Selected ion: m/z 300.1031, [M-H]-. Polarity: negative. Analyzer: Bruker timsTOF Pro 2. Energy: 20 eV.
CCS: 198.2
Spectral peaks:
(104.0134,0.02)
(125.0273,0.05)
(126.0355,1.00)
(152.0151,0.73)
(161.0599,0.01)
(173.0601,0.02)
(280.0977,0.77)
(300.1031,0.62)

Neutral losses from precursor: FH (hydrogen fluoride) to 280.0977
Determine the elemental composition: C17H16FNO3
Structure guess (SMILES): Cc1cc2c(cc1C)C(C(=O)Nc1ccc(O)cc1F)CO2
